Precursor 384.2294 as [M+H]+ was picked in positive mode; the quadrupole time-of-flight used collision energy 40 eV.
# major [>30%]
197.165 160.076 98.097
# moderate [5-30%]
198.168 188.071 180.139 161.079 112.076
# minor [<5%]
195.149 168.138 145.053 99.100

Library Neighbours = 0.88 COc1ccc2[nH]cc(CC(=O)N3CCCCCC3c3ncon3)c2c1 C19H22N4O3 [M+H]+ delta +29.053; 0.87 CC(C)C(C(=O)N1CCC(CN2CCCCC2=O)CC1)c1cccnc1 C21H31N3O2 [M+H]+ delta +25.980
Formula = C22H29N3O3
Smiles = COc1ccc2[nH]cc(CC(=O)N3CCC(CN4CCCCC4=O)CC3)c2c1
Name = 1-({1-[2-(5-methoxy-1H-indol-3-yl)acetyl]piperidin-4-yl}methyl)piperidin-2-one
